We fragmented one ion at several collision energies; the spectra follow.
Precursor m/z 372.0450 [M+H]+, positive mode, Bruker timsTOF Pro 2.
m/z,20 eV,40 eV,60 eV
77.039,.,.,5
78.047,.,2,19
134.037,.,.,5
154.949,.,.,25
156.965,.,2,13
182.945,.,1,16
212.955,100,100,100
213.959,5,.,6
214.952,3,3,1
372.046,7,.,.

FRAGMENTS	212.955 C8H6BrO2+, 182.945 C7H4BrO+, 156.965 C6H6Br+, 154.949 C6H4Br+, 78.047 C6H6+
FORMULA	C15H18BrNO5
SMILES	c12cc(Br)c(CNC3(CC(=O)O)CCOCC3)cc1OCO2
